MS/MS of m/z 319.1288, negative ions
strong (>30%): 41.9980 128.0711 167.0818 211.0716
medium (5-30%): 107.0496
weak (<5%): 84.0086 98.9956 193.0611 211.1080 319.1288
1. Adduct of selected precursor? [M-H]-
2. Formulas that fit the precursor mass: C11H21ClN6O3 (-0.9 ppm), C13H24ClF3O3 (-1.7 ppm), C16H23ClF2O2 (+1.9 ppm), C7H19F3N8OS (+1.9 ppm), C16H20N2O5 (-3.6 ppm); 23 CHNOPSFCl formulas within 5 ppm
3. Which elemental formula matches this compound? C16H20N2O5
4. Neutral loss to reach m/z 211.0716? C7H8O
5. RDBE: 8
6. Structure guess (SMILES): c1ccc(COC(=O)NCC(=O)N2CCCC2(C)C(=O)O)cc1
7. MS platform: Orbitrap ID-X
8. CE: 30% (normalized)
